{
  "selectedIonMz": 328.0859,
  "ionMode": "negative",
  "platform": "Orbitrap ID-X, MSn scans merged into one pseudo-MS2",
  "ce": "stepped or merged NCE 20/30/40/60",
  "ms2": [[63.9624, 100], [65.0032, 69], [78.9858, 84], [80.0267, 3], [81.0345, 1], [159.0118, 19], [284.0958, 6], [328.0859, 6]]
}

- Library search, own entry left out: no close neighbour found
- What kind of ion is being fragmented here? [M-H]-
- Anyone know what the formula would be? C14H19NO6S
- Parent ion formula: C14H18NO6S-
- What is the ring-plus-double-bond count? 6
- Which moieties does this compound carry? carboxylic acid; amide; sulfone; piperidine; furan
- Compound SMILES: Cc1oc(C(=O)N2CCCCC2CC(=O)O)cc1S(C)(=O)=O
